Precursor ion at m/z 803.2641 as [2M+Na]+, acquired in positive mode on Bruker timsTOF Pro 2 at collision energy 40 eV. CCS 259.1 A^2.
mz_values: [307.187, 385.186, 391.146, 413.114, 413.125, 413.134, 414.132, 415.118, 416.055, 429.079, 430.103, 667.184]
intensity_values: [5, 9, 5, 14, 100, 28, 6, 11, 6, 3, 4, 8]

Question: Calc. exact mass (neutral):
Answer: 390.1362
Question: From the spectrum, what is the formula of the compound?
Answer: C18H22N4O4S
Question: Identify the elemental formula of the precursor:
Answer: C36H44N8NaO8S2+
Question: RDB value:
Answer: 10
